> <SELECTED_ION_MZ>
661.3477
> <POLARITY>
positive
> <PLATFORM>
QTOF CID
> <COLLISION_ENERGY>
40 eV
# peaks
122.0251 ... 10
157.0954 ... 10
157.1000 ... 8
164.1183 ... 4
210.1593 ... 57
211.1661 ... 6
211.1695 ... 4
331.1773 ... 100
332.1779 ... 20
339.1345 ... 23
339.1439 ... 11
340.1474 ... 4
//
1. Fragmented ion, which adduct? [2M+H]+
2. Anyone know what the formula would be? C17H22N4O3
3. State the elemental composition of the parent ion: C34H45N8O6+
4. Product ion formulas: 331.1773 C17H23N4O3+, 210.1593 C11H20N3O+, 164.1183 C9H14N3+, 122.0251 C6H4NO2+
5. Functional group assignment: amide; pyridine; pyrrolidine; pyrazole
6. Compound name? 5-[(3S,4R)-3-(ethoxymethyl)-4-(1-methyl-1H-pyrazol-4-yl)pyrrolidine-1-carbonyl]pyridin-2-ol
7. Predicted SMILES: CCOCC1CN(C(=O)c2ccc(O)nc2)CC1c1cnn(C)c1
